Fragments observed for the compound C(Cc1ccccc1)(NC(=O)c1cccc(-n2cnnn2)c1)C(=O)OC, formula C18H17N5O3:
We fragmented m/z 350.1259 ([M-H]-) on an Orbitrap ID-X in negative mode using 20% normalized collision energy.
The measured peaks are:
over 30%	117.0449 / 155.0477 / 170.0347 / 199.0372 / 230.0553 / 231.0632 / 246.1019 / 262.0967 / 290.0918 / 318.0976 [C17H12N5O2-] / 350.1236 [C18H16N5O3-]
5 to 30%	171.0425
